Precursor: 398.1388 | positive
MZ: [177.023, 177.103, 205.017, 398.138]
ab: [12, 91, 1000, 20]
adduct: [M+H]+
formula: C20H20ClN5O2
fragments: 205.017 C10H6ClN2O+; 177.103 C10H13N2O+
smiles: O=C(NCc1cccc(N2CCOCC2)n1)c1cnn(-c2ccccc2Cl)c1
instrument: Bruker timsTOF Pro 2
collision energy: 40 eV
ccs: 198.4
